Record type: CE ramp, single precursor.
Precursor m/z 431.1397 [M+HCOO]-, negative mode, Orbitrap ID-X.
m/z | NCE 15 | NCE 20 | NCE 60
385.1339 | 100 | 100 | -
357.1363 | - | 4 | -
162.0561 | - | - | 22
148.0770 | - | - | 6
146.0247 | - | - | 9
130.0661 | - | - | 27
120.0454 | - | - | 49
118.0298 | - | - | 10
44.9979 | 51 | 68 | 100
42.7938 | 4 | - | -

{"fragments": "385.1339 C19H21N4O3S-, 162.0561 C9H8NO2-, 130.0661 C9H8N-, 120.0454 C7H6NO-, 118.0298 C7H4NO-", "formula": "C19H22N4O3S", "smiles": "CC1Oc2ccccc2N(CC(=O)NC2CCN(c3nccs3)CC2)C1=O"}
